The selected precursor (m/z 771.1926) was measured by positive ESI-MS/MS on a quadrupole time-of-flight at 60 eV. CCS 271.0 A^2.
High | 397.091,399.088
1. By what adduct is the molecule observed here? [2M+Na]+
2. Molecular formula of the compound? C17H18ClF3N2O2
